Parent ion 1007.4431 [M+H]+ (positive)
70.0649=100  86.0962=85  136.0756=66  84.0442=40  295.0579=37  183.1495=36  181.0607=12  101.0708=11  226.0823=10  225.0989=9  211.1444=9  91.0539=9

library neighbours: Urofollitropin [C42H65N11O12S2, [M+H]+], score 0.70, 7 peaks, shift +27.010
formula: C43H66N12O12S2
fragments: 136.0756 C8H10NO+; 86.0962 C5H12N+; 70.0649 C4H8N+
diagnostic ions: 136.0756 = tyrosine immonium; 91.0539 = benzyl/tropylium; 86.0962 = leucine/isoleucine immonium; 70.0649 = pyrrolinium (proline/pyrrolidine immonium)
class: Organic acids and derivatives > Carboxylic acids and derivatives > Amino acids, peptides, and analogues
np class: Amino acids and Peptides / Oligopeptides
smiles: CCC(C)C1NC(=O)C(Cc2ccc(O)cc2)NC(=O)C(N)CSSCC(C(=O)N2CCCC2C(=O)NC(CC(C)C)C(=O)NCC(N)=O)NC(=O)C(CC(N)=O)NC(=O)C(CCC(N)=O)NC1=O
name: oxystin
reported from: Oxystelma esculentum
instrument: Orbitrap ID-X
collision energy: 60% (normalized)
